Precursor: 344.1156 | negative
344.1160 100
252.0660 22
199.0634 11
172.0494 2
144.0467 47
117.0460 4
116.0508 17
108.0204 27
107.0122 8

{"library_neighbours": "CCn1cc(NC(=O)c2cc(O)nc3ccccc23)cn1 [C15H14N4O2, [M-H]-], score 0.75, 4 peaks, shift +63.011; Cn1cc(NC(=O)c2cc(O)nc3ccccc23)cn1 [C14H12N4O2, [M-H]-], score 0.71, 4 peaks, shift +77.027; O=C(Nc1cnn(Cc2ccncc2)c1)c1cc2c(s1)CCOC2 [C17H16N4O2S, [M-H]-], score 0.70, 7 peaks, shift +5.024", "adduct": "[M-H]-", "candidate_formulas": "C19H15N5O2 (+0.9 ppm), C11H22ClF2N5OS (+7.9 ppm), C14H13F2N9 (-9.6 ppm); 65 CHNOPSFCl formulas within 10 ppm", "formula": "C19H15N5O2", "smiles": "O=C(Nc1cnn(Cc2ccncc2)c1)c1cc(O)nc2ccccc12", "instrument": "Bruker timsTOF Pro 2", "collision_energy": "20/40/60 eV combined", "ccs": "189.9"}
